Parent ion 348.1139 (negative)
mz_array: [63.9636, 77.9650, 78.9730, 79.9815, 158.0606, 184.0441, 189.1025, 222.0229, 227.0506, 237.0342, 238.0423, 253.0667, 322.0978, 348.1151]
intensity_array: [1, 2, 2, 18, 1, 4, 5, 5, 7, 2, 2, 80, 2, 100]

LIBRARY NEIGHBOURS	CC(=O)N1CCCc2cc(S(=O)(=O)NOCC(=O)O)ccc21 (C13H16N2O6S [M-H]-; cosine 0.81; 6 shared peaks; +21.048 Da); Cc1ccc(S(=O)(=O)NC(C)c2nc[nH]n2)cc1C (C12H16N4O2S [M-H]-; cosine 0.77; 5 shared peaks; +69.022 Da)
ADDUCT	[M-H]-
FORMULA	C15H19N5O3S
GROUPS	amide; sulfonamide; benzene ring
SMILES	Cc1cc(C(=O)N2CCn3c(C)nnc3C2)cc(S(N)(=O)=O)c1C
NAME	2,3-dimethyl-5-{3-methyl-5H,6H,7H,8H-[1,2,4]triazolo[4,3-a]pyrazine-7-carbonyl}benzene-1-sulfonamide
INSTRUMENT	Bruker timsTOF Pro 2
COLLISION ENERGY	20/40/60 eV combined
CCS	185.0
